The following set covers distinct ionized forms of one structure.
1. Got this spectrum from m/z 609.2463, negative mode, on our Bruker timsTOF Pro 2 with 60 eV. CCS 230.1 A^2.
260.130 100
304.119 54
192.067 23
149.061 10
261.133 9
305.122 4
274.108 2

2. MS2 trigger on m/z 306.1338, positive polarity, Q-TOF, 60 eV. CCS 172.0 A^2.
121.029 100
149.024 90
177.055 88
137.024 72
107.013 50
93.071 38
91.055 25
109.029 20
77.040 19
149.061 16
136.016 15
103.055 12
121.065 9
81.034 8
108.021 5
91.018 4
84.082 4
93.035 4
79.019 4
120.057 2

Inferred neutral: 305.1268 from 609.2463 as [2M-H]-; 305.1265 from 306.1338 as [M+H]+
1. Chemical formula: C16H19NO5
2. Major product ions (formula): from the [M+H]+ precursor, 177.055 C10H9O3+; 149.024 C8H5O3+; 137.024 C7H5O3+; 121.029 C7H5O2+; 107.013 C6H3O2+
3. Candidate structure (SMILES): N1(C(=O)c2ccc3c(c2)OCCCO3)CCC(C)(C(=O)O)C1
